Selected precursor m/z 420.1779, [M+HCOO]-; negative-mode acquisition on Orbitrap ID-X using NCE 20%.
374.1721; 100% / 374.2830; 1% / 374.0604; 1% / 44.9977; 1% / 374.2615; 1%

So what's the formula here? C19H25N3O5
Assign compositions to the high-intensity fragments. 374.1721 C19H24N3O5-
Resolved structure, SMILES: COc1cccc(C(=O)NCC(=O)NC2CCC(=O)NC2C2CCCO2)c1
